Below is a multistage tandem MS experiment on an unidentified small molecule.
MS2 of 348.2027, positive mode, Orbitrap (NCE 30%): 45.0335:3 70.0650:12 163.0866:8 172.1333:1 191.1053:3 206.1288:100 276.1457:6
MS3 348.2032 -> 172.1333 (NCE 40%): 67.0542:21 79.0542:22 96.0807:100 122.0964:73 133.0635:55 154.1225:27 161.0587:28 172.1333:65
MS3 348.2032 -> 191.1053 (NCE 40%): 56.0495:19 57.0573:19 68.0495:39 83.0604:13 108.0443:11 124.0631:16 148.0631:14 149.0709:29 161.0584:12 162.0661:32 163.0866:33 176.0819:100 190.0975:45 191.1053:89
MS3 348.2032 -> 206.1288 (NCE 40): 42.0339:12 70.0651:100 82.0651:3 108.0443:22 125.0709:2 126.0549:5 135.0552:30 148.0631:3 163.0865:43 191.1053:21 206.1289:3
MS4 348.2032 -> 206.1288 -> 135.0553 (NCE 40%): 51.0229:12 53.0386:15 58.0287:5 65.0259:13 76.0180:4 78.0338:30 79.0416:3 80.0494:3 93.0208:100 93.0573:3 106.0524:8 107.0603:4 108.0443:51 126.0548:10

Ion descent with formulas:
C17H26N5O3+ -(C7H13N2O2)-> C10H13N3O+
C17H26N5O3+ -(C6H10N2O2)-> C11H16N3O+ -(C4H9N)-> C7H7N2O+
1. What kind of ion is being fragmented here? [M+H]+
2. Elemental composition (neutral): C17H25N5O3
3. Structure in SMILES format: CCOC(C)c1noc(CN2CCN(c3cncc(OC)c3)CC2)n1
